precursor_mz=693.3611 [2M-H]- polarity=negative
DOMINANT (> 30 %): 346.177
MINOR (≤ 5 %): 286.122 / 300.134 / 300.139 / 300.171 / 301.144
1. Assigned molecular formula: C18H25N3O4
2. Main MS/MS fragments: 346.177 C18H24N3O4-; 300.134 C16H18N3O3-
3. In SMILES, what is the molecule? COc1ccccc1N1CCC(NC(=O)C2CCC(C(=O)O)N2)CC1
4. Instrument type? Bruker timsTOF Pro 2
5. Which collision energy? stepped 20/40/60 eV
6. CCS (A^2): 260.6
